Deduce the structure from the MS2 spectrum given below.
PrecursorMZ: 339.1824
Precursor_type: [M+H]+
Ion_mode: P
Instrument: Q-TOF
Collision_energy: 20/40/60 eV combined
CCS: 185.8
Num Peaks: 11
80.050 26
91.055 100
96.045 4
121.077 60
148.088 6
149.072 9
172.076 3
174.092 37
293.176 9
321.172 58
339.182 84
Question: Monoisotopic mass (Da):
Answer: 338.1743
Question: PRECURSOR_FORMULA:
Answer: C19H23N4O2+
Question: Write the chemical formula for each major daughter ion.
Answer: 321.172 C19H21N4O+; 174.092 C11H12NO+; 121.077 C7H9N2+; 91.055 C7H7+; 80.050 C5H6N+
Question: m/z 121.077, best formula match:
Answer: C7H9N2+
Question: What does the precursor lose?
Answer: H2O (water) to 321.172
Question: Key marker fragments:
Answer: 91.055 = benzyl/tropylium
Question: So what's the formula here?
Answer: C19H22N4O2
Question: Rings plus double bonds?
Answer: 11
Question: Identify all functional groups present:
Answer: amide; lactam; benzene ring
Question: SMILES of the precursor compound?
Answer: Cc1nc(C)c(C(=O)NC2CCN(Cc3ccccc3)C2=O)nc1C
